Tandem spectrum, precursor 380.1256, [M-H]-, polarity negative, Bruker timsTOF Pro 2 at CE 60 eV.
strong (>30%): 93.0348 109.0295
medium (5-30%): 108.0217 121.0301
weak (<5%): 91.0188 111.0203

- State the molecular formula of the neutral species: C20H19N3O5
- Output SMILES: CC(C)Oc1ccc(-c2nonc2NC(=O)C2COc3ccccc3O2)cc1
